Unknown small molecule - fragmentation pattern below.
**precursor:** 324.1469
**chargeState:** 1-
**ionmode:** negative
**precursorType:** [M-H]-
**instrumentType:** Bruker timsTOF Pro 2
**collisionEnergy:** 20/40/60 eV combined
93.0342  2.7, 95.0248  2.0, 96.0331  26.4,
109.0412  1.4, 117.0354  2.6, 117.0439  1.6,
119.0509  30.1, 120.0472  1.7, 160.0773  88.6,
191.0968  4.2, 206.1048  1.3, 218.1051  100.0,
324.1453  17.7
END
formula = C17H19N5O2
smiles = CC(NC(=O)NCc1nnc2n1CCC2)c1cc2ccccc2o1
